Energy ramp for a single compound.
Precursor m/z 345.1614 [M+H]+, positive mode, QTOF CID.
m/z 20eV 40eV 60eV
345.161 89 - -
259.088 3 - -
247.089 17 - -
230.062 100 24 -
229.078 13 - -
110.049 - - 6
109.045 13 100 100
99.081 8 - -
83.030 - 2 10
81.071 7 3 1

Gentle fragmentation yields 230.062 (C13H9FNO2+) as the main ion, while stronger fragmentation makes 109.045 (C7H6F+) the main ion.
Question: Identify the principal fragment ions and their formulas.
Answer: 247.089 C13H12FN2O2+, 230.062 C13H9FNO2+, 229.078 C13H10FN2O+, 109.045 C7H6F+
Question: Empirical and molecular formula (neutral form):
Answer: C19H21FN2O3
Question: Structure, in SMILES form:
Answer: O=C(NC1CCCOCC1)c1cccnc1OCc1ccccc1F
